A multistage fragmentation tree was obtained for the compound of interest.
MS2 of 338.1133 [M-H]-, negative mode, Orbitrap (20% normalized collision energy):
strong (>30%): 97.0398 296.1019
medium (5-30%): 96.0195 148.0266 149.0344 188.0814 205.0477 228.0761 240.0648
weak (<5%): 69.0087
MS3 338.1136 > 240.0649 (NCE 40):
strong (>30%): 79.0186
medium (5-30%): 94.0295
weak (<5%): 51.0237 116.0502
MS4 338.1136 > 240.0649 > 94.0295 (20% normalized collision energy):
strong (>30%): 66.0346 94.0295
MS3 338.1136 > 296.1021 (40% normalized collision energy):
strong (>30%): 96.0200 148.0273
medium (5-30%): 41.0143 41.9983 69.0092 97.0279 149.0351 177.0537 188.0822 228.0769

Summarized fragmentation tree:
C18H16N3O4- -(C4H6N2O)-> C14H10NO3- -(C9H6O2)-> C5H4NO-
C18H16N3O4- -(C2H2O)-> C16H14N3O3-
{"formula": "C18H17N3O4", "smiles": "Cc1cc(NC(=O)C(Cc2ccccc2)NC(=O)c2ccco2)no1"}
